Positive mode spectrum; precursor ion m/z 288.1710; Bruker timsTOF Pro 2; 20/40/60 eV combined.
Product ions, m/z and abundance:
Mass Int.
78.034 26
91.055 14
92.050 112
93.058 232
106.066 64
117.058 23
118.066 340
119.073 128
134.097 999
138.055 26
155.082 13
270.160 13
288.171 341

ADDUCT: [M+H]+
NEUTRAL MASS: 287.1634
PRECURSOR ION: C16H22N3O2+
FORMULA: C16H21N3O2
RDBE: 8
GROUPS: amide, pyridine
SMILES: CC(C)c1cc(C(=O)NC(c2ccccn2)C(C)C)no1
